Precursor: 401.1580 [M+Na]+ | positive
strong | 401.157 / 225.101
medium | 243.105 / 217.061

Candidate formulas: C21H22N4O3 (-1.1 ppm), C11H29ClFN6O3P (-6.2 ppm), C22H20F2N4 (+8.4 ppm), C16H28F2N4S2 (-9.4 ppm); 86 CHNOPSFCl formulas within 10 ppm
Neutral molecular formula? C21H22N4O3
What's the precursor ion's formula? C21H22N4NaO3+
Determine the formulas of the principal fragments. 225.101 C12H14N2NaO+
Which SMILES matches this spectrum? COc1ccc(-c2nc(CNc3cc(C(=O)NC4CC4)ccc3C)no2)cc1
Exam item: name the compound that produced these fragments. N-cyclopropyl-3-({[5-(4-methoxyphenyl)-1,2,4-oxadiazol-3-yl]methyl}amino)-4-methylbenzamide
Instrument: Bruker timsTOF Pro 2
Energy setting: 20 eV
CCS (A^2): 205.8
